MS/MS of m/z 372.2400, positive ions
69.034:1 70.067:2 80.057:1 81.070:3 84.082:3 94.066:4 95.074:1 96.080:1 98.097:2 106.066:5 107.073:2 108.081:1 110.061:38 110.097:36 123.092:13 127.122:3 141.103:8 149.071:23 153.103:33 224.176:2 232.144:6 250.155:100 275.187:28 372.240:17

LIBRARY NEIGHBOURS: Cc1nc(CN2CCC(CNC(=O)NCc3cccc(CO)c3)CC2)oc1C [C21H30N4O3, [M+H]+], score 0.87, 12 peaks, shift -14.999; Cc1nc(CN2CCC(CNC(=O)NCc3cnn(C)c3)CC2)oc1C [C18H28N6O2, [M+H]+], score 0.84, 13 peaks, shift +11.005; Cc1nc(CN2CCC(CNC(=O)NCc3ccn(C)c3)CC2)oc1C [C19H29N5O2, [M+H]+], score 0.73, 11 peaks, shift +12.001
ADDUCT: [M+H]+
CANDIDATE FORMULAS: C20H29N5O2 (+1.6 ppm), C15H30ClN9 (+3.9 ppm), C18H28F3N5 (+8.2 ppm), C25H29N3 (-9.2 ppm), C12H30FN7O5 (+9.4 ppm); 30 CHNOPSFCl formulas within 10 ppm
FORMULA: C20H29N5O2
GROUPS: tertiary amine; urea; pyridine; piperidine
SMILES: Cc1cnccc1CNC(=O)NCC1CCN(Cc2nc(C)c(C)o2)CC1
NAME: 3-({1-[(4,5-dimethyl-1,3-oxazol-2-yl)methyl]piperidin-4-yl}methyl)-1-[(3-methylpyridin-4-yl)methyl]urea
INSTRUMENT: Bruker timsTOF Pro 2
COLLISION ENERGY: stepped 20/40/60 eV
CCS: 184.7
